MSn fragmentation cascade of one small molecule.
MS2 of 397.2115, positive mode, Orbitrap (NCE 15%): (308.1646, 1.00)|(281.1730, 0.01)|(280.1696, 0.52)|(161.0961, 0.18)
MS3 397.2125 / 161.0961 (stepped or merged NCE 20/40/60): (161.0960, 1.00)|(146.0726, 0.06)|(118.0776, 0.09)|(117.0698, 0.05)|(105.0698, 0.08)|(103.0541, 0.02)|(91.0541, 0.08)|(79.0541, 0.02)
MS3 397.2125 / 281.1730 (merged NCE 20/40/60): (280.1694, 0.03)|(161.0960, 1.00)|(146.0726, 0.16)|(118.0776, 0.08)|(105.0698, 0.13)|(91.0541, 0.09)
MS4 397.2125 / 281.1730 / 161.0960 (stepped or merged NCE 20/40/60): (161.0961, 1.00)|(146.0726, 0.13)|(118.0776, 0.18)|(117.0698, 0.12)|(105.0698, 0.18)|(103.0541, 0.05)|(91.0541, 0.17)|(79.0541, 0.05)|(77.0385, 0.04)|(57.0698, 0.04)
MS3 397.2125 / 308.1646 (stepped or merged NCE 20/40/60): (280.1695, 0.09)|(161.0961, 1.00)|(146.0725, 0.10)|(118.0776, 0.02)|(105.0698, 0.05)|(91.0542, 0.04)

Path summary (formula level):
C23H29N2O4+, minus C12H16N2O3 gives C11H13O+
C23H29N2O4+, minus C3H7NO2 gives C20H22NO2+
Question: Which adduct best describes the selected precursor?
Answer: [M+H]+
Question: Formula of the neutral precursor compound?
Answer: C23H28N2O4
Question: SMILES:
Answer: COC(=O)CNC(=O)C(Cc1ccccc1)NC(=O)c1ccc(C(C)(C)C)cc1
